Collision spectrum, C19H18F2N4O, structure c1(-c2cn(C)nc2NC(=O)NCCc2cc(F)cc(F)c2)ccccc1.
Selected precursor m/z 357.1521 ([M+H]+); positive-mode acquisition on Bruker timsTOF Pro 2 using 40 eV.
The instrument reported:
121.046	166
130.066	86
141.052	999
157.077	110
158.072	136
174.103	123
182.072	167
200.082	931
Ion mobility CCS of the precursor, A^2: 179.9
